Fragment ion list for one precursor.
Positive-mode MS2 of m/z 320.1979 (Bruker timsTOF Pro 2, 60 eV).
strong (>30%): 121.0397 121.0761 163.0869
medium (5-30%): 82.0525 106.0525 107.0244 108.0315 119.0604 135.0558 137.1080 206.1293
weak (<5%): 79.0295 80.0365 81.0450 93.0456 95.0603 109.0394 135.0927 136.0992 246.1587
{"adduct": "[M+H]+", "formula": "C17H25N3O3", "groups": "amide; alcohol; imidazole", "smiles": "O=C(NC1CC(O)C12CCOCC2)c1cnc2n1CCCCC2"}
